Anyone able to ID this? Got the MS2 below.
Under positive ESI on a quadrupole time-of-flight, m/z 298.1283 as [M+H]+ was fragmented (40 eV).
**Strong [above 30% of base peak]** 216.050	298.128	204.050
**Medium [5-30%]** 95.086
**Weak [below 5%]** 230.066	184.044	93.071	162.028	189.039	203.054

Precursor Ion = C13H15F3N5+
Fragments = 230.066 C8H7F3N5+, 216.050 C7H5F3N5+, 204.050 C6H5F3N5+, 95.086 C7H11+
Formula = C13H14F3N5
Rdbe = 8
Groups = aniline nitrogen, pyrrolidine, pyrimidine, trifluoromethyl
Smiles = FC(F)(F)c1cc(N2CC3CCCC3C2)n2ncnc2n1
